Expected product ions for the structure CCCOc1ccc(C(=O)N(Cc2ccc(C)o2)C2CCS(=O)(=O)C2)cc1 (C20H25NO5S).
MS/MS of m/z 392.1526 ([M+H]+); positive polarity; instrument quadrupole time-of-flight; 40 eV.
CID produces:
95.0494:100[C6H7O+] 121.0287:7[C7H5O2+] 163.0762:6[C10H11O2+]
